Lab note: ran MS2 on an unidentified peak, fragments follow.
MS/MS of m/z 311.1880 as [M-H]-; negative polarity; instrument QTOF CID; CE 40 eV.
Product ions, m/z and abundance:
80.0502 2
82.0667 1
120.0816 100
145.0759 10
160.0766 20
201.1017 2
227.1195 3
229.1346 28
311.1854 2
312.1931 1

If [M-H]- is correct, the neutral compound is 311.1880 + 1.0073 = 312.1953 Da.
Taking C18H24N4O from the 21 candidates at 10 ppm (+0.8 ppm error, RDBE 9).
Fragment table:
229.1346 C14H17N2O-, loss of C4H6N2
160.0766 C10H10NO-, loss of C8H13N3
145.0759 C9H9N2-, loss of C9H14N2O
120.0816 C8H10N-, loss of C10H13N3O
Structural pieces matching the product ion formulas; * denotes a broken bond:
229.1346 *C1CCCN1CC(=O)Nc1cc(C)cc(C)c1
160.0766 *CC(=O)Nc1cc(C)cc(C)c1
120.0816 *Nc1cc(C)cc(C)c1
Name: N-(3,5-dimethylphenyl)-2-[2-(1-methyl-1H-pyrazol-5-yl)pyrrolidin-1-yl]acetamide; Formula: C18H24N4O; SMILES: Cc1cc(C)cc(NC(=O)CN2CCCC2c2ccnn2C)c1
